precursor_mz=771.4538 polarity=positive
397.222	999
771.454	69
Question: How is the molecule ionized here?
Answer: [2M+Na]+
Question: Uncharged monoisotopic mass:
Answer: 374.2318
Question: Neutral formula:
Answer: C20H30N4O3
Question: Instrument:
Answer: Bruker timsTOF Pro 2
Question: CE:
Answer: 20 eV
Question: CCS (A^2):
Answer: 269.7
